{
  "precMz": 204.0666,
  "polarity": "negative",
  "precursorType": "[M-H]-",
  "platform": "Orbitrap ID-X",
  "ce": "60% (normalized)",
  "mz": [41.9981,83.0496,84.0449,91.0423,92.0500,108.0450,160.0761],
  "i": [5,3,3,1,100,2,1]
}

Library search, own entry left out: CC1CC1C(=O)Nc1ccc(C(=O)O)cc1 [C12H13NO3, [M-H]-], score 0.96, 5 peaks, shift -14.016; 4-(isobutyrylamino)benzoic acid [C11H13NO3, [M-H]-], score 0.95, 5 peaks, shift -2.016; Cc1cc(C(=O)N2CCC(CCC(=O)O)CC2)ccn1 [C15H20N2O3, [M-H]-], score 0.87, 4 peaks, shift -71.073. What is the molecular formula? C11H11NO3. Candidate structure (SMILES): O=C(O)c1ccc(NC(=O)C2CC2)cc1.
